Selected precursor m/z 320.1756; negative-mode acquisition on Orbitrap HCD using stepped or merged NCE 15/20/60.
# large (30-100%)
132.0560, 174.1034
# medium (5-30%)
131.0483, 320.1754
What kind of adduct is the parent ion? [M-H]-. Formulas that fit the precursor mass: C10H21F2N9O (-2.6 ppm), C14H28ClN3O3 (+3.0 ppm), C13H28N3O4P (+3.5 ppm), C20H23N3O (-3.8 ppm); 9 CHNOPSFCl formulas within 5 ppm. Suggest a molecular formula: C20H23N3O. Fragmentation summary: 174.1034 C10H12N3-; 132.0560 C7H6N3-; 131.0483 C7H5N3-. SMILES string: C=CCc1cccc(CNc2nc3ccccc3n2CCC)c1O.
